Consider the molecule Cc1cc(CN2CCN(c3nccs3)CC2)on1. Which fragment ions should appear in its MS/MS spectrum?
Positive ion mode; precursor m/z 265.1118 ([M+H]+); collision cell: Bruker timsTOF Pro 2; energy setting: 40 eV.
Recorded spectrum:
[68.0495] 11, [80.0494] 12, [82.0652] 36, [86.0057] 13, [96.0448] 45, [100.0091] 10, [100.0218] 14, [101.0173] 69, [113.0173] 15, [127.0328] 100, [153.0485] 26, [182.0746] 12
